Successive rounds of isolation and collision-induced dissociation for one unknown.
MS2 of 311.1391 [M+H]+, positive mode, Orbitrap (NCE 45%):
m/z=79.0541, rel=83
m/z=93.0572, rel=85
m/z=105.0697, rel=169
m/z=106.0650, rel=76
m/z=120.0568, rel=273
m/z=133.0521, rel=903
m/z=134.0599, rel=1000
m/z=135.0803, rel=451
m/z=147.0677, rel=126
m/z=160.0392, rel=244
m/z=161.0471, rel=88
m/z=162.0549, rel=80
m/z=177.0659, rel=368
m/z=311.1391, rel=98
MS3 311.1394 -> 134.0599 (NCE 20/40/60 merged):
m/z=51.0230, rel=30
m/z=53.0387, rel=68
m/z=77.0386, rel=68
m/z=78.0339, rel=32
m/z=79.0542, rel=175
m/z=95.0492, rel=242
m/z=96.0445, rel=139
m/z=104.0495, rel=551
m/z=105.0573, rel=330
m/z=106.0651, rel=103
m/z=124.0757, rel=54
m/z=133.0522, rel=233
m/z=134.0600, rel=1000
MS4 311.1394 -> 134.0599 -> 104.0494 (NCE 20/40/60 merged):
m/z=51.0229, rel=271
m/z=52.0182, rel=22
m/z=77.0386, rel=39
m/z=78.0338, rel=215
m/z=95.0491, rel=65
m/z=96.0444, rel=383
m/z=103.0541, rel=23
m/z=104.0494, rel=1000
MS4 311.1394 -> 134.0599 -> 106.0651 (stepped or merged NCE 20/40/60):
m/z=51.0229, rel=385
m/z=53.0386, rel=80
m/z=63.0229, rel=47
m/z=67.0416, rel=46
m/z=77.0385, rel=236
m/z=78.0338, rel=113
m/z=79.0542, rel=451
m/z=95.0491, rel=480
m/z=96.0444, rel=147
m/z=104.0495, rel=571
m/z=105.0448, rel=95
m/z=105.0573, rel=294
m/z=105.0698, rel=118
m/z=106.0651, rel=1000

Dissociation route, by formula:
C18H19N2O3+ -(C10H11NO2)-> C8H8NO+ -(CH2O)-> C7H6N+
C18H19N2O3+ -(C10H11NO2)-> C8H8NO+ -(CO)-> C7H8N+
Formula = C18H18N2O3
Smiles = COc1ccc(CCNC(=O)c2cc3nc(C)ccc3o2)cc1
